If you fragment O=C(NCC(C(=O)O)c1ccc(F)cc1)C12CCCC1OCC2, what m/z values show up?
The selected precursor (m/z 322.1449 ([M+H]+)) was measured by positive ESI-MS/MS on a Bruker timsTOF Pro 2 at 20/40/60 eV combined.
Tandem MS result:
large:
111.0809 [C7H11O+], 139.0759 [C8H11O2+], 83.0861 [C6H11+], 304.1350 [C17H19FNO3+], 322.1454 [C17H21FNO4+]
medium:
276.1401 [C16H19FNO2+], 93.0704 [C7H9+], 184.0776 [C9H11FNO2+], 77.0393, 168.1024 [C9H14NO2+], 91.0548, 166.0668 [C9H9FNO+], 138.0715 [C8H9FN+], 121.0452 [C8H6F+], 146.0403 [C9H5FN+], 95.0861 [C7H11+], 121.0650 [C8H9O+], 167.0500 [C9H8FO2+]
small:
164.0510 [C9H7FNO+], 109.0451 [C7H6F+]
CCS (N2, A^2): 170.4
